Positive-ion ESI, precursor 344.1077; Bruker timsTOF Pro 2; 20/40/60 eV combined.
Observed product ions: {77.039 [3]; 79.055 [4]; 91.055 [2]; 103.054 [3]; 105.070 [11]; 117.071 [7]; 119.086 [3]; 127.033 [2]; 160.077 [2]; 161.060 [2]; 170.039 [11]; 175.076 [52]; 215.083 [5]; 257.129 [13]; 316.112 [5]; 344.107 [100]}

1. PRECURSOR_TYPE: [M+H]+
2. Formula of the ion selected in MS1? C17H18N3O3S+
3. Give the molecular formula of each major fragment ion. 175.076 C11H11O2+; 170.039 C6H8N3OS+; 117.071 C9H9+
4. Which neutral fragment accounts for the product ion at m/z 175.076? C6H7N3OS
5. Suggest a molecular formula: C17H17N3O3S
6. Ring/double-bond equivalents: 11
7. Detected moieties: amide, benzene ring
8. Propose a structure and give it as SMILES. CCCc1nnc(NC(=O)c2cc(=O)c3cc(C)cc(C)c3o2)s1
